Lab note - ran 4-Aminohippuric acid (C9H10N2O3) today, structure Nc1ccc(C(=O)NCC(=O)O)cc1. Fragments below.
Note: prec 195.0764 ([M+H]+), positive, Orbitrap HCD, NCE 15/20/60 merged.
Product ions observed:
Large [above 30% of base peak]: 92.049 [C6H6N+] 120.044 [C7H6NO+]
Medium [5-30%]: 65.038 110.060
